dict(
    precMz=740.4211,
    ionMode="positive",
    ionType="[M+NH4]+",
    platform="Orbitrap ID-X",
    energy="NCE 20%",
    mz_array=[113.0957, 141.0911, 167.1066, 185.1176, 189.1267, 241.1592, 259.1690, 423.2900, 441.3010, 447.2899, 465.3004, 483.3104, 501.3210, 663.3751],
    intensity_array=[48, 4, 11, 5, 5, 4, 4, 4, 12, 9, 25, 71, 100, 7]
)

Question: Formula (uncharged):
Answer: C38H58O13
Question: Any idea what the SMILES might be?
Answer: CC(=O)OC(C)(C)CCC(=O)C(C)(O)C1C(O)CC2(C)C3CC=C4C(CC(OC5OC(CO)C(O)C(O)C5O)C(=O)C4(C)C)C3(C)C(=O)CC12C
Question: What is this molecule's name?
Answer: Arvenin II
Question: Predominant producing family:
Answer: Cucurbitaceae
